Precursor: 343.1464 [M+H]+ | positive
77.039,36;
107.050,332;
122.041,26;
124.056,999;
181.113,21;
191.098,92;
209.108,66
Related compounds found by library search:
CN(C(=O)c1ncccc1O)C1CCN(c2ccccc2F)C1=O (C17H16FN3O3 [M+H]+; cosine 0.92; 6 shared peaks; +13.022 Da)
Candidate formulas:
C19H19FN2O3 (+3.4 ppm), C12H27N2O5PS (+3.8 ppm), C9H17F3N8O3 (+4.5 ppm), C13H20FN6O2P (+6.4 ppm), C16H20F6O (-7.9 ppm); 65 CHNOPSFCl formulas within 10 ppm
Q: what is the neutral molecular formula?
C19H19FN2O3
Precursor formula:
C19H20FN2O3+
Fragment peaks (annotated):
209.108 C11H14FN2O+; 191.098 C11H12FN2+; 124.056 C7H7FN+; 77.039 C6H5+
Are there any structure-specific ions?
77.039 = phenyl
Please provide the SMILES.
CN(C(=O)Cc1cccc(O)c1)C1CCN(c2ccccc2F)C1=O
Instrument:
Bruker timsTOF Pro 2
CE:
40 eV
CCS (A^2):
180.2
